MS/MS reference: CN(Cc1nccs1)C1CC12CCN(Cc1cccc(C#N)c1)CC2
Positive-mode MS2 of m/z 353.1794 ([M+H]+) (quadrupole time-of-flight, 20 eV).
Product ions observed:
(109.089 6)(C7H11N+)  (110.097 5)(C7H12N+)  (124.112 3)(C8H14N+)  (141.049 5)(C6H9N2S+)  (159.092 10)(C10H11N2+)  (197.108 7)(C13H13N2+)  (211.123 13)(C14H15N2+)  (223.123 12)(C15H15N2+)  (225.139 100)(C15H17N2+)  (227.155 12)(C15H19N2+)  (268.181 34)(C17H22N3+)  (353.180 78)(C20H25N4S+)
